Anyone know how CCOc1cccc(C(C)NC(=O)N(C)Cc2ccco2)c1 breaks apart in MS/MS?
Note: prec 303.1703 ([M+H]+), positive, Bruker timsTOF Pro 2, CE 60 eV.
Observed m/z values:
peak 77.039 100 C6H5+, peak 103.055 77 C8H7+, peak 91.055 58 C7H7+, peak 121.065 41 C8H9O+, peak 93.070 32 C7H9+, peak 81.034 22 C5H5O+, peak 102.047 4 C8H6+, peak 79.055 3 C6H7+, peak 120.056 3 C8H8O+
